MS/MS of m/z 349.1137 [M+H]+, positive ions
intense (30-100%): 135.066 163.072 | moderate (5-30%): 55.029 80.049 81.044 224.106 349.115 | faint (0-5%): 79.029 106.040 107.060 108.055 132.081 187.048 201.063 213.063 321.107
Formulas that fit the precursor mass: C16H14F6N2 (+0.9 ppm), C14H11F3N8 (+1.6 ppm), C13H21ClF4N2S (+4.1 ppm); 48 CHNOPSFCl formulas within 5 ppm. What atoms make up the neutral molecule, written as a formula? C14H11F3N8. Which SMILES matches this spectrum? n1c(NCCn2c(C(F)(F)F)nc3ccccc32)ccc2nnnn12. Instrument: Orbitrap ID-X. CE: 15% (normalized).
